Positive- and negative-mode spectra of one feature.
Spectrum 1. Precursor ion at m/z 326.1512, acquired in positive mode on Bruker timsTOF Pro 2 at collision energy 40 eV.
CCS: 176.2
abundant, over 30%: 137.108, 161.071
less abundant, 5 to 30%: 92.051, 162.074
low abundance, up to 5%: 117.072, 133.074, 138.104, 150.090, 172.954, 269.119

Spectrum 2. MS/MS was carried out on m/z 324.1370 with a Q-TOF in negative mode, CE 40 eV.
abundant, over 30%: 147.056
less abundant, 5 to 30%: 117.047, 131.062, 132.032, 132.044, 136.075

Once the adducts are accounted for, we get 325.1439 from 326.1512 as [M+H]+, 325.1443 from 324.1370 as [M-H]-.
So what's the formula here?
C18H19N3O3
Peak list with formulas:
from the [M+H]+ precursor, 161.071 C9H9N2O+, 150.090 C9H12NO+, 92.051 C6H6N+
Top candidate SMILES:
Cn1c(=O)n(CC(=O)Nc2ccc(CCO)cc2)c2ccccc21
What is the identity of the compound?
N-[4-(2-hydroxyethyl)phenyl]-2-(3-methyl-2-oxo-2,3-dihydro-1H-1,3-benzodiazol-1-yl)acetamide
